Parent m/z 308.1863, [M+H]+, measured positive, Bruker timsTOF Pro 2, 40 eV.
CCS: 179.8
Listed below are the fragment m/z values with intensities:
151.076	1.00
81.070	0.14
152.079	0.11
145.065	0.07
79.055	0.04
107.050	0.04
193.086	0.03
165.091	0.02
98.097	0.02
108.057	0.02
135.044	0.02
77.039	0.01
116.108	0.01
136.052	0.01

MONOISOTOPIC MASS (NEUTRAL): 307.1784. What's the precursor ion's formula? C17H26NO4+. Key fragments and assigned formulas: 151.076 C9H11O2+, 145.065 C10H9O+, 107.050 C7H7O+, 81.070 C6H9+, 79.055 C6H7+. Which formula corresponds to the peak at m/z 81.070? C6H9+. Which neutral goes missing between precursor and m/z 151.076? C8H15NO2. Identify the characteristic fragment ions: 107.050 = hydroxybenzyl. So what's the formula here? C17H25NO4. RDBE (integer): 6. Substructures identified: amide, alcohol, methoxy, benzene ring. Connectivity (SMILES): COc1ccc(CCC(=O)NC2CCC(O)CC2)cc1OC.
